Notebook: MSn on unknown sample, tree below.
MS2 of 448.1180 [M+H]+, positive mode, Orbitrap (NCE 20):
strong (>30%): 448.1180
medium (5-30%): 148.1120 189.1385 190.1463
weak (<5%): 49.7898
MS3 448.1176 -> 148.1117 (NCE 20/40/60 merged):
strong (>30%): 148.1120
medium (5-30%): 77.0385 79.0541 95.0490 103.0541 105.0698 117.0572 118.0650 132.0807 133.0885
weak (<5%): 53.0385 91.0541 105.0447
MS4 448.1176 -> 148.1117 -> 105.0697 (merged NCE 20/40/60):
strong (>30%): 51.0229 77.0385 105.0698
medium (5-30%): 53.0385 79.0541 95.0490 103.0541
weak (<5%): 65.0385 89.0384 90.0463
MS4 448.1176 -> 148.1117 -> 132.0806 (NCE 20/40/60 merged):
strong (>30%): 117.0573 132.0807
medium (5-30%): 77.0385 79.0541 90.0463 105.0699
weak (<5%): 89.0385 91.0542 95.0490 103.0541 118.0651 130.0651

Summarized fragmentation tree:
C21H26N3O2S3+ -(C11H12N2O2S3)-> C10H14N+ -(C2H5N)-> C8H9+
C21H26N3O2S3+ -(C11H12N2O2S3)-> C10H14N+ -(CH4)-> C9H10N+
Which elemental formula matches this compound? C21H25N3O2S3
Structure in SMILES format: N1(S(=O)(=O)c2cc(-c3csc(C)n3)sc2C)CCN(c2cccc(C)c2C)CC1
Putative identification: 1-(2,3-DIMETHYLPHENYL)-4-{[2-METHYL-5-(2-METHYL-1,3-THIAZOL-4-YL)THIOPHEN-3-YL]SULFONYL}PIPERAZINE
